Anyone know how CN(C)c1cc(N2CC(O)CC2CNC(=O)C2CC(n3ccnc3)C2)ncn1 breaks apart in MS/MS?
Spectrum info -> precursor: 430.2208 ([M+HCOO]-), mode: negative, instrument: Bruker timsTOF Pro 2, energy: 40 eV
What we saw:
67.0308 [39]
96.0461 [7]
137.0828 [20]
164.0830 [33]
179.0932 [59]
189.1137 [12]
204.1141 [14]
232.1102 [11]
298.1677 [36]
316.1782 [12]
366.2058 [100]
384.2166 [75]
